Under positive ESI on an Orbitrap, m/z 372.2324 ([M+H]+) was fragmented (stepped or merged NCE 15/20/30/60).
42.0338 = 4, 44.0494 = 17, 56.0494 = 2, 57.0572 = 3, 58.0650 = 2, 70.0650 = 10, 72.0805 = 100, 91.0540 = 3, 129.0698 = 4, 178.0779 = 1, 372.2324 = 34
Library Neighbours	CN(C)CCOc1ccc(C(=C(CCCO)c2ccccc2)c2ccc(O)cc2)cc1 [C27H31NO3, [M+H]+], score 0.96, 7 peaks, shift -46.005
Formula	C26H29NO
Class	Stilbenes
Np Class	Shikimates and Phenylpropanoids / Flavonoids / Chalcones
Name	tamoxifen
Smiles	CCC(=C(c1ccccc1)c1ccc(OCCN(C)C)cc1)c1ccccc1
Reported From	Streptomyces nigra, Aspergillus sclerotiorum
